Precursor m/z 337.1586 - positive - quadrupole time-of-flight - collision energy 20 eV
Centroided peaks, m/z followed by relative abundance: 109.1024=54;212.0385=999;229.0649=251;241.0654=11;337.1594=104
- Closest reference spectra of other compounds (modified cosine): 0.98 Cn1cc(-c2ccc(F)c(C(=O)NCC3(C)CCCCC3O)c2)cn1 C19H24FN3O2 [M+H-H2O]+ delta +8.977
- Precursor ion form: [M+H]+
- Deduce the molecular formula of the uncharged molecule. C17H24N2O3S
- Which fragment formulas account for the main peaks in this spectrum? 212.0385 C9H10NO3S+, 109.1024 C8H13+
- Can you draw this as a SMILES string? Cc1ccc(C(=O)NC2CC23CCCCC3)cc1NS(C)(=O)=O
